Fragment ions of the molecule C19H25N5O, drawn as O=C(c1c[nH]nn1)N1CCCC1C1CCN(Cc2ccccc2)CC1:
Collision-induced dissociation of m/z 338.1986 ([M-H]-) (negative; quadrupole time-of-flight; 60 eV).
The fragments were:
dominant (30-100%): 95.013 65.999 163.062. intermediate (5-30%): 246.136 136.052 136.077 219.124. minor (0-5%): 135.031.
